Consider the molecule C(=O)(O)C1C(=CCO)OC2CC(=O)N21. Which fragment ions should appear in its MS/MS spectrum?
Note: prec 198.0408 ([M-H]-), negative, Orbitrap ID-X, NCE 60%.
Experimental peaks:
INTENSE at m/z 41.003 [C2HO-]; 41.998 [CNO-]; 43.018 [C2H3O-]; 82.029 [C4H4NO-].
MODERATE at m/z 66.034 [C4H4N-]; 94.029; 107.037; 108.045 [C6H6NO-].
